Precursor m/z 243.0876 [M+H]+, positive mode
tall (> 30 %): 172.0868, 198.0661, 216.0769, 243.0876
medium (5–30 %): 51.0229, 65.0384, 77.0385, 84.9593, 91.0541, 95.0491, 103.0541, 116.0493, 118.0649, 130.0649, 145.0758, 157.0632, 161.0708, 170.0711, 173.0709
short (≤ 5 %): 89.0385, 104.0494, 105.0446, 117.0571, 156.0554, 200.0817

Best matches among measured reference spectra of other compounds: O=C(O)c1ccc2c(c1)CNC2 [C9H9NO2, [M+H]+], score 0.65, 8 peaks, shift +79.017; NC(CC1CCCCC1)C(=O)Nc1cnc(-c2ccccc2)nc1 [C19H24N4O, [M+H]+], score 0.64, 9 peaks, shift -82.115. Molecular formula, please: C12H10N4O2. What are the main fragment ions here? 77.0385 C6H5+. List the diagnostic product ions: 77.0385 = phenyl. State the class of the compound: Organoheterocyclic compounds > Pteridines and derivatives. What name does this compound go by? isolumichrome. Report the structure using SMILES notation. Cc1cc2nc3c(=O)[nH]c(=O)nc-3[nH]c2cc1C. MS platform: Orbitrap ID-X, MSn scans merged into one pseudo-MS2. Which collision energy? NCE 20/40/45/60 merged.
